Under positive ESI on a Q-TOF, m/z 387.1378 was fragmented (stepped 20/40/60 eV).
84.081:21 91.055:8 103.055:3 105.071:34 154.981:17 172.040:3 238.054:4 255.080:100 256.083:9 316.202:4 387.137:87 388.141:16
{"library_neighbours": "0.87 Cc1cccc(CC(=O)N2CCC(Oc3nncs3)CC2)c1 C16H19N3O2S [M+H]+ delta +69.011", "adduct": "[M+H]+", "candidate_formulas": "C20H22N2O4S (+1.3 ppm), C12H26N4O6S2 (+3.0 ppm), C15H22F4N2O3S (+4.7 ppm); 140 CHNOPSFCl formulas within 10 ppm", "formula": "C20H22N2O4S", "diagnostic_ions": "91.055 = benzyl/tropylium; 84.081 = tetrahydropyridinium (piperidine type)", "groups": "carboxylic acid; amide; benzene ring; piperidine; thiophene", "smiles": "c1(C(=O)O)ccc(C(=O)NC2CCN(C(=O)CCc3ccccc3)CC2)s1"}
